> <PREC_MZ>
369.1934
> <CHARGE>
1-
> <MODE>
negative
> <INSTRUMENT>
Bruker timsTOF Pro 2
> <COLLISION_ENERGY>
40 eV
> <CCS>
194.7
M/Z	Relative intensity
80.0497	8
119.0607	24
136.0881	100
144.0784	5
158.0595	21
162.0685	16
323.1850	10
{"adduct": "[M+HCOO]-", "neutral_mass": "324.1950", "formula": "C19H24N4O", "fragments": "323.1850 C19H23N4O-; 162.0685 C8H8N3O-; 158.0595 C10H8NO-; 136.0881 C7H10N3-; 119.0607 C7H7N2-", "neutral_losses": "CH2O2 (formic acid from the adduct) to 323.1850", "smiles": "N(C(=O)NC1CCc2[nH]ncc2C1)C(c1ccccc1)C1CCC1"}
